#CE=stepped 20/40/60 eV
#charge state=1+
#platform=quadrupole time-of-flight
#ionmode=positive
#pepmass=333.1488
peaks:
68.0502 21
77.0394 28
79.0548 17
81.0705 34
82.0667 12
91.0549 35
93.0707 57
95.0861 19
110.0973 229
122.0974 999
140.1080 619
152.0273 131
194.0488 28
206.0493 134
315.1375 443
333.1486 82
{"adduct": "[M+H]+", "formula": "C17H21ClN4O", "fragments": "315.1375 C17H20ClN4+, 140.1080 C8H14NO+, 122.0974 C8H12N+", "diagnostic_ions": "77.0394 = phenyl", "smiles": "Cn1c(CN2CCC(O)(C3CC3)C2)nnc1-c1ccc(Cl)cc1"}
